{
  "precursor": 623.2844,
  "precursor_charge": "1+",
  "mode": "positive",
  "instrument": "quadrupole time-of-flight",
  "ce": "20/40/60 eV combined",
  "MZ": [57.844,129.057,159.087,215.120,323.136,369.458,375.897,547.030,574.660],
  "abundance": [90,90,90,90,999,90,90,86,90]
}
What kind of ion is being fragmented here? [2M+Na]+
Which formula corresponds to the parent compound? C17H20N2O3
Main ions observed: 323.136 C17H20N2NaO3+
Rings/DBs: 9
Inferred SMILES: Cc1cccc2c(CC(=O)N3CCCC(C(=O)O)C3)c[nH]c12
